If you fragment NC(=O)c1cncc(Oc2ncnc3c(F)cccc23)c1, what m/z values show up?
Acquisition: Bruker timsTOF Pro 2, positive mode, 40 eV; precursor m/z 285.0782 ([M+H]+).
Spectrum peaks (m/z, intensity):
M/Z        intensity  Annotation
90.034     28
110.041    69
121.040    25
138.036    100
147.036    27         C8H4FN2+
148.021    58         C8H3FNO+
240.058    56         C13H7FN3O+
285.079    31         C14H10FN4O2+
